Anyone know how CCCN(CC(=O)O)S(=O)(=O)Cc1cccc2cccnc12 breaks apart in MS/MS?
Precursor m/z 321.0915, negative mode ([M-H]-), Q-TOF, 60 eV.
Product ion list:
63.9623 2 O2S-
79.9576 21 O3S-
116.0717 100 C5H10NO2-
142.0666 33 C10H8N-
